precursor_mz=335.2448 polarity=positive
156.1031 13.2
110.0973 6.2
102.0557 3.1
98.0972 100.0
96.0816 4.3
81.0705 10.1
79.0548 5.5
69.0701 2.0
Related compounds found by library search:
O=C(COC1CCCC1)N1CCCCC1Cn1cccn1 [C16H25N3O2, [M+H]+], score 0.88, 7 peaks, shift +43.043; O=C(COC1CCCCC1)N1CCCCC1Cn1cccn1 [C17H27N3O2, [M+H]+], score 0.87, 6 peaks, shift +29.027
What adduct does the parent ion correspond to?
[M+H]+
Based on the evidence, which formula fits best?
C18H30N4O2
Major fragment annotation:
156.1031 C8H14NO2+, 110.0973 C7H12N+, 98.0972 C6H12N+, 81.0705 C6H9+, 79.0548 C6H7+
Name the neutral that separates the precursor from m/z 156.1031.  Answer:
C10H17N3
Known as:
2-[(2-ethylcyclohexyl)oxy]-1-{3-[(1H-1,2,4-triazol-1-yl)methyl]piperidin-1-yl}ethan-1-one
Give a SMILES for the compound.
CCC1CCCCC1OCC(=O)N1CCCC(Cn2cncn2)C1
Which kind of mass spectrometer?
Bruker timsTOF Pro 2
Energy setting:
60 eV
Collision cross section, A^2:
183.4
